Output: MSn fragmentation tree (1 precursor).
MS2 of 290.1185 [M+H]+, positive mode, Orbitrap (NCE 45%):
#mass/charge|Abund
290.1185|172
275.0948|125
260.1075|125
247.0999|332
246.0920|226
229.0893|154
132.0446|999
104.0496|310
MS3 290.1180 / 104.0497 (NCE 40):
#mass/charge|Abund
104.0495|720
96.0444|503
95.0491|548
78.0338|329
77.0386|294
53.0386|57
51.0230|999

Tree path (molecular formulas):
C19H16NO2+, minus C12H10O2 gives C7H6N+
Formula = C19H15NO2
Smiles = COc1ccc2cc(C(=O)C=Cc3cccnc3)ccc2c1
